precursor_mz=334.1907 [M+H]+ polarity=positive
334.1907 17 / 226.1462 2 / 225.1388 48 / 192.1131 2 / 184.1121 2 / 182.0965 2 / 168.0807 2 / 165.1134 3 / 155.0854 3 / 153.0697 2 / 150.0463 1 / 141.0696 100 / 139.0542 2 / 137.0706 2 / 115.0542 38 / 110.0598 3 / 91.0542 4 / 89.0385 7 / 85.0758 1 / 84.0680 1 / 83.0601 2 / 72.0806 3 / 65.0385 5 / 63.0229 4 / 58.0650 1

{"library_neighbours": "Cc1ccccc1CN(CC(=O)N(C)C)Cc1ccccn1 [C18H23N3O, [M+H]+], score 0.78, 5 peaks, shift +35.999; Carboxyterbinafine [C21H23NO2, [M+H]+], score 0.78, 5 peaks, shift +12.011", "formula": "C21H23N3O", "diagnostic_ions": "91.0542 = benzyl/tropylium", "rdbe": "12", "smiles": "CC(=NN1CCN(Cc2cccc3ccccc23)CC1)c1ccco1", "instrument": "Orbitrap ID-X, MSn scans merged into one pseudo-MS2", "collision_energy": "NCE 20/30/40/60 merged"}
